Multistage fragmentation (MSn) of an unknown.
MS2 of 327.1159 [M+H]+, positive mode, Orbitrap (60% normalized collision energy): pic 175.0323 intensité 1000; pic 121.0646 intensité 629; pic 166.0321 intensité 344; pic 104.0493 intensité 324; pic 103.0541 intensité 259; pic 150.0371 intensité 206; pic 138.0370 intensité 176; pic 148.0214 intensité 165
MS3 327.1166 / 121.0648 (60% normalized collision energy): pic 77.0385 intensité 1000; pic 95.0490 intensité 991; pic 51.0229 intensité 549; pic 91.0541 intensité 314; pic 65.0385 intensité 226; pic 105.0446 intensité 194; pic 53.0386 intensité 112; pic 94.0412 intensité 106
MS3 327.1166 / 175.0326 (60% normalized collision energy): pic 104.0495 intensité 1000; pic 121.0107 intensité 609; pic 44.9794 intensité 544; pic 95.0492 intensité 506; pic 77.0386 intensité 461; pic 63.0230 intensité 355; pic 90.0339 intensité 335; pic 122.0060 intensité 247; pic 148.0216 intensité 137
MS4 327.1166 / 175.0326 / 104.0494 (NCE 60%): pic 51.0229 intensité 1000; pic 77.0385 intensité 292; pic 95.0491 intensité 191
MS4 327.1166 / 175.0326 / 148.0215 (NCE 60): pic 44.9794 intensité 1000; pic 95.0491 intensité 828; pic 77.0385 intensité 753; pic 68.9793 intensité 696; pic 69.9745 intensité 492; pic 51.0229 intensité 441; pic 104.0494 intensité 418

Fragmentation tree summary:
C18H19N2O2S+, minus C10H10N2OS gives C8H9O+
C18H19N2O2S+, minus C9H12O2 gives C9H7N2S+, minus CHN gives C8H6NS+
Elemental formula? C18H18N2O2S
Proposed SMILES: COCCc1ccc(Oc2ncnc3sc4c(c23)CCC4)cc1
